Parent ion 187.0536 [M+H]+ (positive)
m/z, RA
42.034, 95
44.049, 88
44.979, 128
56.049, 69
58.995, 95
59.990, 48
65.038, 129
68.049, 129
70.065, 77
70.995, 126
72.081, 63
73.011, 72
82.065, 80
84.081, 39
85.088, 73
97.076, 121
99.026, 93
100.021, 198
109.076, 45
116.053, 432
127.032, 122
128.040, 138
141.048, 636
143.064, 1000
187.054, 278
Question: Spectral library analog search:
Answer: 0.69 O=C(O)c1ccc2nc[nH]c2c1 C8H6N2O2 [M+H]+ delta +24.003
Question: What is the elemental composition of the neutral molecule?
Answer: C7H10N2O2S
Question: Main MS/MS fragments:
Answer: 143.064 C6H11N2S+; 141.048 C6H9N2S+; 128.040 C5H8N2S+; 100.021 C4H6NS+; 68.049 C4H6N+
Question: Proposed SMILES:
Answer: CN(C)C(C(=O)O)c1cscn1
Question: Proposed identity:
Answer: 2-(dimethylamino)-2-(1,3-thiazol-4-yl)acetic acid
Question: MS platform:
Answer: Orbitrap ID-X, MSn scans merged into one pseudo-MS2
Question: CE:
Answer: stepped or merged NCE 15/20/30/40/60
